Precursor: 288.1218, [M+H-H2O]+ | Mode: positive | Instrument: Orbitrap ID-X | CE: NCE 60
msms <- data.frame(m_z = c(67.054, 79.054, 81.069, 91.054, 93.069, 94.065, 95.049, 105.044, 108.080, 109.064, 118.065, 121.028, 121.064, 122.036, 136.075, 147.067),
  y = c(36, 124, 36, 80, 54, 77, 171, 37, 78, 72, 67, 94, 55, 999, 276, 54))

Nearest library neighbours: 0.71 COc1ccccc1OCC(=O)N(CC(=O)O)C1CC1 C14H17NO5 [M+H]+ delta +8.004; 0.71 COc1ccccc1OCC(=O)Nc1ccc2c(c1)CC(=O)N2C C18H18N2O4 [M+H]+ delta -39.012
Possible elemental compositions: C9H16FN7O4 (+1.0 ppm), C16H19NO5 (-4.0 ppm), C20H19NS (+4.2 ppm); 16 CHNOPSFCl formulas within 5 ppm
MolecularFormula: C16H19NO5
What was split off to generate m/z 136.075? C8H8O3
Propose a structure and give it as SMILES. COc1ccccc1OCC(=O)NCC(C)(O)c1ccco1
